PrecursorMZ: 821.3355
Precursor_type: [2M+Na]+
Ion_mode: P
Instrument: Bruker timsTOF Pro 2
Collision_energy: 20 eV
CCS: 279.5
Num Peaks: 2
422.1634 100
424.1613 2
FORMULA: C20H25N5O2S
